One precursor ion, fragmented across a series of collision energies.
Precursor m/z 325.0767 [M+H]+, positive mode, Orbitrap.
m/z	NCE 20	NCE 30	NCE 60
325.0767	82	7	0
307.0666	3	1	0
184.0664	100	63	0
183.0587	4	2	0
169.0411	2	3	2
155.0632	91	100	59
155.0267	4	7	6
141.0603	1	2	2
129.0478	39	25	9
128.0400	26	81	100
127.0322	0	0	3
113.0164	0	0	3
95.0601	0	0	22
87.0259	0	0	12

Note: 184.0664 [C8H12N2OS+] is the top peak at low CE, replaced by 128.0400 [C5H8N2S+] once the energy is high.
1. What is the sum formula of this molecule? C15H17ClN2O2S
2. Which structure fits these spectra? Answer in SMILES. c1cc(Cl)cc(C)c1OC(C)C(=O)Nc1nc(C)c(C)s1
